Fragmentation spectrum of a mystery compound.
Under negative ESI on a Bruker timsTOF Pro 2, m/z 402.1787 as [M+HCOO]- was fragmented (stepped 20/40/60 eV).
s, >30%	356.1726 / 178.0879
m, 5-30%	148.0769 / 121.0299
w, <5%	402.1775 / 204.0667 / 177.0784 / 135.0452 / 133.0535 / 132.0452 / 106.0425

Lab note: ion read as [M+HCOO]-, so M = 402.1787 - 44.9982 = 357.1805 Da.
Within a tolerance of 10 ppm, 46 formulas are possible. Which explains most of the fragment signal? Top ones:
C18H23N5O3 +1.1 ppm, 100%
C16H25F2N5S +1.7 ppm, 100%
C15H24FN5O4 -2.1 ppm, 100%
C16H20FN9 -5.8 ppm, 100%
C18H23F4N3 -6.5 ppm, 100%
Fragment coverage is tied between C18H23N5O3 and C16H20FN9; the assignment is C18H23N5O3 (+1.1 ppm, RDBE 10).
How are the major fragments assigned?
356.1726 C18H22N5O3-, loss of formic acid from the adduct (CH2O2)
178.0879 C10H12NO2-, loss of C9H12N4O3
148.0769 C9H10NO-, loss of C10H14N4O4
135.0452 C8H7O2-, loss of C11H17N5O3
121.0299 C7H5O2-, loss of C12H19N5O3
Which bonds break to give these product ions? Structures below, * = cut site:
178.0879 *N1CCOC(c2cccc(O)c2)C1
121.0299 *OC(*)c1cccc(O)c1
We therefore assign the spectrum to C1CN(C(=O)NC2CCc3nc(C)nn3C2)CC(c2cccc(O)c2)O1, a compound of formula C18H23N5O3.
